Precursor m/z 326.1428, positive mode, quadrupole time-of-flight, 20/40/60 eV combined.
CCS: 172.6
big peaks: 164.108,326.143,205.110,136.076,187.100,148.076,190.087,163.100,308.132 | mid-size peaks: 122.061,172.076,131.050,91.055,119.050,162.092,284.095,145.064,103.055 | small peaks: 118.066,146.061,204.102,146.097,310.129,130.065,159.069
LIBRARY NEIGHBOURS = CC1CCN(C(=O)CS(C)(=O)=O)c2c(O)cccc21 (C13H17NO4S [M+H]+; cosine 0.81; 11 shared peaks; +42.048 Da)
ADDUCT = [M+H]+
NEUTRAL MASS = 325.1348
FORMULA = C16H23NO4S
NEUTRAL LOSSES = H2O (water) to 308.132
DIAGNOSTIC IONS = 91.055 = benzyl/tropylium
SMILES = CC(C)CS(=O)(=O)CC(=O)N1CCC(C)c2cccc(O)c21
NAME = 1-(8-hydroxy-4-methyl-1,2,3,4-tetrahydroquinolin-1-yl)-2-(2-methylpropanesulfonyl)ethan-1-one
